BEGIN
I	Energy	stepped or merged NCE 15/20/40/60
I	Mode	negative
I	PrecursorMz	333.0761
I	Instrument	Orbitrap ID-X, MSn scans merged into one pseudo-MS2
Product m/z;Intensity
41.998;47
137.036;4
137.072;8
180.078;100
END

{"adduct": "[M-H]-", "candidate_formulas": "C15H15ClN4O3 (+0.3 ppm), C13H19F5S2 (-4.4 ppm), C13H19O8P (+4.9 ppm); 48 CHNOPSFCl formulas within 5 ppm", "formula": "C15H15ClN4O3", "precursor_ion": "C15H14ClN4O3-", "smiles": "O=C(Nc1ccccc1Cl)N1CCC(c2cc(=O)[nH]c(=O)[nH]2)C1"}
